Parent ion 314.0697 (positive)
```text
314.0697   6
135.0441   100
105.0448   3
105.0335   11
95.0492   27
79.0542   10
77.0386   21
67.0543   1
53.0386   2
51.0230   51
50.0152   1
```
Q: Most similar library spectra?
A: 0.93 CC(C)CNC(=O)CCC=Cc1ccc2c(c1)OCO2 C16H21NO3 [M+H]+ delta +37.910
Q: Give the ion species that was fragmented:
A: [M+H]+
Q: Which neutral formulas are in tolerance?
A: C9H17ClF4NO2P (+0.9 ppm), C7H14F3NO9 (+1.1 ppm), C16H12ClN3O2 (+2.0 ppm); 32 CHNOPSFCl formulas within 5 ppm
Q: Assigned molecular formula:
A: C16H12ClN3O2
Q: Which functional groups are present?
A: benzene ring; pyrimidine; aryl chloride
Q: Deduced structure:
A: Clc1ccc2ncnc(NCc3ccc4c(c3)OCO4)c2c1
Q: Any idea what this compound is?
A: MBCQ
Q: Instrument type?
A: Orbitrap ID-X, MSn scans merged into one pseudo-MS2
Q: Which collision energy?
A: stepped or merged NCE 20/30/40/60
